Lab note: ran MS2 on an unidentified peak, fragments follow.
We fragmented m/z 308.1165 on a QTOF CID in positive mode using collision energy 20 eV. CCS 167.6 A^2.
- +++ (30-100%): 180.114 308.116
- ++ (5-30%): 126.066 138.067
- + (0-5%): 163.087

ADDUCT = [M+H]+
NEUTRAL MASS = 307.1088
FRAGMENTS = 180.114 C9H14N3O+, 138.067 C6H8N3O+, 126.066 C5H8N3O+
FORMULA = C15H18ClN3O2
RDBE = 8
SMILES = CCC(CNc1nccn(C)c1=O)Oc1ccccc1Cl
